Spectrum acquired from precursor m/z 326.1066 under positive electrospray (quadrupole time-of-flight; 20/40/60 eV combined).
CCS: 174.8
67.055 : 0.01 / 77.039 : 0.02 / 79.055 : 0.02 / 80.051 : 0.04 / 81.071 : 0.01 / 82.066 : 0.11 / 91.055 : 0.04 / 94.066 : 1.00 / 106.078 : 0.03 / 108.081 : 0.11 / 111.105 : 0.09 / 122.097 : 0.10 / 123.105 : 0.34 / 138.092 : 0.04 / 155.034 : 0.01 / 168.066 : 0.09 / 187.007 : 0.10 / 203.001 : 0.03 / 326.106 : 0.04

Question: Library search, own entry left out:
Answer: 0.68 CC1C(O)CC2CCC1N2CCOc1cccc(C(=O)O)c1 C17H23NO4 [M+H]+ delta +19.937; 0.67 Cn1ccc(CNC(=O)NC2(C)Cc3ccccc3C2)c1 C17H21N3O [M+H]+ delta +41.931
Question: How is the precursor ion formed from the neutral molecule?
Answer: [M+H]+
Question: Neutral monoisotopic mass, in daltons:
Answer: 325.0984
Question: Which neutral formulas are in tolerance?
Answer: C16H15N5OS (-1.3 ppm), C15H19NO5S (+2.9 ppm), C14H22Cl2FNO2 (-5.7 ppm), C14H20N3O2PS (-6.3 ppm), C15H16FNO6 (+9.7 ppm); 55 CHNOPSFCl formulas within 10 ppm
Question: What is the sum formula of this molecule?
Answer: C15H19NO5S
Question: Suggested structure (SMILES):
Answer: COC(=O)c1cc(S(=O)(=O)NC2C3C4CCC(C4)C23)c(C)o1
